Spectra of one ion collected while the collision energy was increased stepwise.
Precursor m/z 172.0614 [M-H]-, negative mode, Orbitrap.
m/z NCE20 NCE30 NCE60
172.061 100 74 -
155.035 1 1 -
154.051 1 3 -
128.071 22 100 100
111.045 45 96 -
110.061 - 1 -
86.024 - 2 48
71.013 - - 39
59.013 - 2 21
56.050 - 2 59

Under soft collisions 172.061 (C7H10NO4-) leads; under hard collisions 128.071 (C6H10NO2-) leads.
1. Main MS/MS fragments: 128.071 C6H10NO2-; 111.045 C6H7O2-; 86.024 C3H4NO2-; 71.013 C3H3O2-; 59.013 C2H3O2-; 56.050 C3H6N-
2. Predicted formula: C7H11NO4
3. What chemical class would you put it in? Amino acids, peptides, and analogues
4. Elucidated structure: NC1(C(=O)O)CCC(C(=O)O)C1
5. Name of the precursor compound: trans-ACPD
